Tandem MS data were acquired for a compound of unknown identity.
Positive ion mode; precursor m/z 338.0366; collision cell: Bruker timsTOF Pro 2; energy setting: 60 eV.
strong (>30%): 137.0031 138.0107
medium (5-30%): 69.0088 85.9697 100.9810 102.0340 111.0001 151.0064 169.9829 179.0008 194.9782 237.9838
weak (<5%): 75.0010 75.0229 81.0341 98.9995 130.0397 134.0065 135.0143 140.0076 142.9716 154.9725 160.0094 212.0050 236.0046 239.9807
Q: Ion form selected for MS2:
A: [M+H]+
Q: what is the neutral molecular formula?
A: C14H12ClN3O3S
Q: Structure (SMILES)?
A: O=C(O)C1(C(=O)Nc2nnc(-c3ccccc3Cl)s2)CCC1
